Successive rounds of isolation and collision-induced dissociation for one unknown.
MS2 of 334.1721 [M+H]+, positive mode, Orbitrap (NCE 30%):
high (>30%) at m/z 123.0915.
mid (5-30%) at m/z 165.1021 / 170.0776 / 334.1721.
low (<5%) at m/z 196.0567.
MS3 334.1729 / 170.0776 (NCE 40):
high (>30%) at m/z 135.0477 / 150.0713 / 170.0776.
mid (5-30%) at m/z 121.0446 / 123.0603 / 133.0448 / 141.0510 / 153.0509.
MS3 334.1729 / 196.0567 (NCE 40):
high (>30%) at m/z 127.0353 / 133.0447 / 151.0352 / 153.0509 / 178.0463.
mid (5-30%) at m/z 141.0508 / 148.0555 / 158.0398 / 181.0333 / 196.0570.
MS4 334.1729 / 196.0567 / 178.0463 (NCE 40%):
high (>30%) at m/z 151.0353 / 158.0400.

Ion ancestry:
C18H22F2N3O+, minus C9H12N2O gives C9H10F2N+
C18H22F2N3O+, minus C8H14N2 gives C10H8F2NO+, minus H2O gives C10H6F2N+
Formula	C18H21F2N3O
Smiles	Cc1n[nH]c(C)c1C(C)CC(=O)N1CCc2c(F)ccc(F)c2C1
